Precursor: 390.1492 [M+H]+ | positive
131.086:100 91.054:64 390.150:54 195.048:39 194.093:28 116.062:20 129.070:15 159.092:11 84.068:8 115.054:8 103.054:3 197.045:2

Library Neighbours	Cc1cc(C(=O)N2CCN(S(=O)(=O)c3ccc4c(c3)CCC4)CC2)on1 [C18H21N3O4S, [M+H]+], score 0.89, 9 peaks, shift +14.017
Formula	C19H23N3O4S
Fragments	195.048 C10H11O2S+; 194.093 C9H12N3O2+; 131.086 C10H11+; 116.062 C9H8+; 91.054 C7H7+
Groups	amide; sulfonamide; benzene ring; piperazine
Smiles	Cc1cc(C(=O)N2CCN(S(=O)(=O)c3ccc4c(c3)CCCC4)CC2)on1
Instrument	Bruker timsTOF Pro 2
Collision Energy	stepped 20/40/60 eV
Ccs	195.3
